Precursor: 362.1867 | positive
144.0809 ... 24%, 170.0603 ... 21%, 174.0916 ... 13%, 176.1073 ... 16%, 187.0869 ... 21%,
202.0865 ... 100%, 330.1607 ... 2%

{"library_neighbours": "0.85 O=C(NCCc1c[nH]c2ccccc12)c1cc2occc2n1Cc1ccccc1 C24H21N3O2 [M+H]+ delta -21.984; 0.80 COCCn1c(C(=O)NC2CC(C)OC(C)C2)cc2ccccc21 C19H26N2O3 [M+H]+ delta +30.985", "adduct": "[M+H]+", "candidate_formulas": "C22H23N3O2 (+1.1 ppm), C10H26F2N7O3P (-2.4 ppm), C12H30ClFN5O2P (-4.3 ppm), C12H29FN3O6P (+4.5 ppm), C14H27F4N3OS (-4.6 ppm); 29 CHNOPSFCl formulas within 5 ppm", "formula": "C22H23N3O2", "precursor_ion": "C22H24N3O2+", "fragments": "202.0865 C12H12NO2+; 170.0603 C11H8NO+; 144.0809 C10H10N+", "smiles": "COCCn1c(C(=O)NCCc2c[nH]c3ccccc23)cc2ccccc21", "instrument": "Orbitrap ID-X", "collision_energy": "30% (normalized)"}
